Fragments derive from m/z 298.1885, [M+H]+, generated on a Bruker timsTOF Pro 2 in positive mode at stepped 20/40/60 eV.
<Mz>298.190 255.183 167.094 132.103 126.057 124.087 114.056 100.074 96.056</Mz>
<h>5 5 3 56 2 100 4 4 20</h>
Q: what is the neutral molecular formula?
C13H23N5O3
What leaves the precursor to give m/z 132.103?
C7H10N4O
Telltale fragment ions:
100.074 = methylene-morpholinium
How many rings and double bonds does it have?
5
Annotated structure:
CCn1nc(C)c(CNC(=O)N2CCOC(COC)C2)n1
Molecule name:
N-[(2-ethyl-5-methyl-2H-1,2,3-triazol-4-yl)methyl]-2-(methoxymethyl)morpholine-4-carboxamide
